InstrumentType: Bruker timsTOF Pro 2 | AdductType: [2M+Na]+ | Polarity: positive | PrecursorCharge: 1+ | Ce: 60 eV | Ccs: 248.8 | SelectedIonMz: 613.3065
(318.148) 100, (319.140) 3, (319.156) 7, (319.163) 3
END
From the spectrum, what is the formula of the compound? C16H22FNO3. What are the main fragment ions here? 318.148 C16H22FNNaO3+.
